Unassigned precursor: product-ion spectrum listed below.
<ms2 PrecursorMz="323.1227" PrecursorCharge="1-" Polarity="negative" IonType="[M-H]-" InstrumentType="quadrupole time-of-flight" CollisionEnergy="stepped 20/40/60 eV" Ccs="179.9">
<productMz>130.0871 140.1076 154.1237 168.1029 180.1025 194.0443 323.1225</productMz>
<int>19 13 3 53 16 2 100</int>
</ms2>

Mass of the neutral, [M-H]- basis: 323.1227 + 1.0073 = 324.1300 Da
Accurate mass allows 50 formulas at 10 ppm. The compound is C13H19F3N2O4 (+0.9 ppm, 4 rings plus double bonds).
Annotated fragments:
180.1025 C10H14NO2-, loss of C3H4F3NO2
168.1029 C9H14NO2-, loss of C4H4F3NO2
140.1076 C8H14NO-, loss of C5H4F3NO3
130.0871 C6H12NO2-, loss of C7H6F3NO2
For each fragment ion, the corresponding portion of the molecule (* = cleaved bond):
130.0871 *NC(CC(C)C)C(=O)O
So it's CC(C)CC(NC(=O)C1CC(=O)N(CC(F)(F)F)C1)C(=O)O, which fits C13H19F3N2O4.
Can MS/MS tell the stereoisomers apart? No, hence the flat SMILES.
